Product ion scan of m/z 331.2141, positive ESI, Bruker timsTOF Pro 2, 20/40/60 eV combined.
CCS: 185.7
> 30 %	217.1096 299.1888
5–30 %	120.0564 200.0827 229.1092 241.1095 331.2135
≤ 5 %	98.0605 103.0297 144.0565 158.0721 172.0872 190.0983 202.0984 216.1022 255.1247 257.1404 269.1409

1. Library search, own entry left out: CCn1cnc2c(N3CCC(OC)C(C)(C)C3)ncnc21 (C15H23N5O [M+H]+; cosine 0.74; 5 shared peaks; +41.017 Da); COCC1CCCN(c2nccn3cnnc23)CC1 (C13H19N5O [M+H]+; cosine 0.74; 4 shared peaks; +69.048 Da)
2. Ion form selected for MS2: [M+H]+
3. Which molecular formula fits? C18H26N4O2
4. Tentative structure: c1cc(NCC(CC)(CC)OC)ncc1-c1nc(C)c(C)c(=O)[nH]1
